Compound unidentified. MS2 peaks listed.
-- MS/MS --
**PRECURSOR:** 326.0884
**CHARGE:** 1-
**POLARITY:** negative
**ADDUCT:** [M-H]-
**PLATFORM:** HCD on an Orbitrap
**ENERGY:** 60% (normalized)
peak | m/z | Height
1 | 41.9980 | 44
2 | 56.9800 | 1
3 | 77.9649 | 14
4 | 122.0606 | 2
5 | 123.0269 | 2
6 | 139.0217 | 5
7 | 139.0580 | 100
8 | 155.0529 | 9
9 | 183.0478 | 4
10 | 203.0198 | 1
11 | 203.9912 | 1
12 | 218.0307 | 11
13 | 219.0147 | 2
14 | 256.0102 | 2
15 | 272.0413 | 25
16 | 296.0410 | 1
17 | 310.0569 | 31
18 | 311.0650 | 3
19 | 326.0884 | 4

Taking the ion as [M-H]-, the neutral mass is 326.0884 + 1.0073 = 327.0957 Da.
Tolerance 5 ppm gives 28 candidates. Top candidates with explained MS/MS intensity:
C10H22ClN5OS2 +0.8 ppm, 94%
C9H22N5O2PS2 +1.3 ppm, 98%
C12H19F2NO5S +1.5 ppm, 87%
C15H21NO3S2 -1.9 ppm, 100%
C13H15F2N5OS -2.6 ppm, 94%
Equal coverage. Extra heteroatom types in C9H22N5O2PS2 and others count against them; C15H21NO3S2 stands (-1.9 ppm, RDBE 6).
What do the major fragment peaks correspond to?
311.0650 C14H17NO3S2-, loss of a methyl radical (CH3)
310.0569 C14H16NO3S2-, loss of CH4
272.0413 C11H14NO3S2-, loss of C4H6
218.0307 C8H12NO2S2-, loss of C7H8O
139.0580 C8H11S-, loss of C7H9NO3S
77.9649 NO2S-, loss of C15H20OS
41.9980 CNO-, loss of C14H20O2S2; cyanate
Identified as CC(C)(C)c1ccc(S(=O)(=O)NC(=O)C2CC=CCC2)s1 (molecular formula C15H21NO3S2).
